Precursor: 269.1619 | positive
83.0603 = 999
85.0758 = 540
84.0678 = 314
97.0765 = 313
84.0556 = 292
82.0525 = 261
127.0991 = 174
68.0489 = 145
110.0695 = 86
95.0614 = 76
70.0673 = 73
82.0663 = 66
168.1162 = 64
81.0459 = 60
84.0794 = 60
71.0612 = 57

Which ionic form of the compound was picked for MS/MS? [M+H]+. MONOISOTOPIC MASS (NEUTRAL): 268.1535. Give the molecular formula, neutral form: C12H20N4O3. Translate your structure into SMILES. CC(C)(C)c1nc(N2CCN(C(=O)CO)CC2)no1. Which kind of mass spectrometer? Bruker timsTOF Pro 2. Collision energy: 60 eV. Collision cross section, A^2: 170.7.
